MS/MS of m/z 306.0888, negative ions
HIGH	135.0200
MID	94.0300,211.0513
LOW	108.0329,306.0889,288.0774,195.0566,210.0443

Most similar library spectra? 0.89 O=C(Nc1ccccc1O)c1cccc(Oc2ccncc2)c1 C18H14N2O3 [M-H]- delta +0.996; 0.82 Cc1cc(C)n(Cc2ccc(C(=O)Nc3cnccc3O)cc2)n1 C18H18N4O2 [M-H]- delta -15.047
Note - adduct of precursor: [M-H]-
Formula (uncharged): C17H13N3O3
Candidate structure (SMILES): O=C(Nc1cnccc1O)c1ccc(Oc2cccnc2)cc1
Instrument: Bruker timsTOF Pro 2
Which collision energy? 40 eV
CCS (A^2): 176.2
